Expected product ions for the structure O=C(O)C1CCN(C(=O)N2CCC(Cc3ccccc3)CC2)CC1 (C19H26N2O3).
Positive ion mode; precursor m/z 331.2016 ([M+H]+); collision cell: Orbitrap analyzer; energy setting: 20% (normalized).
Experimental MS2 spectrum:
[91.0543 (8) "C7H7+" | 112.0757 (22) "C6H10NO+" | 117.0699 (3) "C9H9+" | 128.0707 (2) "C6H10NO2+" | 156.0655 (10) "C7H10NO3+" | 157.1012 (3) "C12H13+" | 159.1169 (3) "C12H15+" | 176.1435 (5) "C12H18N+" | 202.1227 (100) "C13H16NO+" | 331.2018 (12) "C19H27N2O3+"]
